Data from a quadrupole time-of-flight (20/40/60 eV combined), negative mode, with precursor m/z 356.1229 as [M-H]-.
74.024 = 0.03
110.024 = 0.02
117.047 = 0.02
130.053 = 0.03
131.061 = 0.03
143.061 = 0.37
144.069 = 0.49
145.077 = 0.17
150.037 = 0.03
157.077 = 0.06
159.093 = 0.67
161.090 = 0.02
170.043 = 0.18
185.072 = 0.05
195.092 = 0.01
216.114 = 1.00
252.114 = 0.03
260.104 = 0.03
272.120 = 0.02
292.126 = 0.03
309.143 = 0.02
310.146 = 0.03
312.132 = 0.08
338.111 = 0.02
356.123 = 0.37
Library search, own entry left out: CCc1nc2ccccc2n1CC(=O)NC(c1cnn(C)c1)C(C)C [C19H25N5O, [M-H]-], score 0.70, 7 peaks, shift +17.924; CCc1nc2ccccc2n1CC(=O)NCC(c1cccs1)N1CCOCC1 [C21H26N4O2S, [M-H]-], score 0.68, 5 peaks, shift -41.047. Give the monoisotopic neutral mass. 357.1300. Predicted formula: C16H18F3N3O3. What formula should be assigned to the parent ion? C16H17F3N3O3-. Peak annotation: 312.132 C15H17F3N3O-; 216.114 C12H14N3O-; 170.043 C5H7F3NO2-; 159.093 C10H11N2-; 157.077 C10H9N2-; 145.077 C9H9N2-; 144.069 C9H8N2-; 143.061 C9H7N2-. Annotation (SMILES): CCc1nc2ccccc2n1CC(=O)N(CCC(F)(F)F)CC(=O)O. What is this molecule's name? 2-[2-(2-ethyl-1H-1,3-benzodiazol-1-yl)-N-(3,3,3-trifluoropropyl)acetamido]acetic acid.
